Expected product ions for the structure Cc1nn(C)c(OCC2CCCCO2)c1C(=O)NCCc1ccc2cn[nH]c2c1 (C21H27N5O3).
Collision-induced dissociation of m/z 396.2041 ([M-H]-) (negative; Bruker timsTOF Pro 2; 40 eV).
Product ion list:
S, >30%:
111.0558 [C5H7N2O-], 154.0620 [C6H8N3O2-], 160.0880 [C9H10N3-], 298.1311 [C15H16N5O2-]
M, 5-30%:
96.0325, 130.0534 [C8H6N2-], 143.0615 [C9H7N2-], 166.0617 [C7H8N3O2-], 167.0695, 296.1163 [C15H14N5O2-], 396.2059 [C21H26N5O3-]
W, <5%:
138.0436
Ion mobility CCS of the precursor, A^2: 197.8
